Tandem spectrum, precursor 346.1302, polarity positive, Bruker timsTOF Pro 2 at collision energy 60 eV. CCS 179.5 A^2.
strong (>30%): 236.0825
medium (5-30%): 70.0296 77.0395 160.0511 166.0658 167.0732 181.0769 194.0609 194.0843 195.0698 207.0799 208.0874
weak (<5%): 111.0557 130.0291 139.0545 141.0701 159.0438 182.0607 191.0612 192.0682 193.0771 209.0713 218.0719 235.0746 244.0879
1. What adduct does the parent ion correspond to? [M+H]+
2. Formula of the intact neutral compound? C19H15N5O2
3. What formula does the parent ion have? C19H16N5O2+
4. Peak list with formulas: 236.0825 C14H10N3O+; 208.0874 C13H10N3+; 194.0843 C13H10N2+
5. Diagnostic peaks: 77.0395 = phenyl
6. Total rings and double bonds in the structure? 15
7. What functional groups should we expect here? amide; methoxy; benzene ring; imidazole; pyrimidine
8. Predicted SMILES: c1cccc2c1nc(NC(=O)c1cc(OC)ncn1)n2-c1ccccc1
